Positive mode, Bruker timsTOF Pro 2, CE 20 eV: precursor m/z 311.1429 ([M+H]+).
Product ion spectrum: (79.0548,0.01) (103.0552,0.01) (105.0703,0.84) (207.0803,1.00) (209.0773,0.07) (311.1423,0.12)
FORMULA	C15H22N2O3S
GROUPS	amide; tertiary amine; benzene ring
SMILES	CC(c1ccccc1)N(C)CC(=O)NC1CCS(=O)(=O)C1
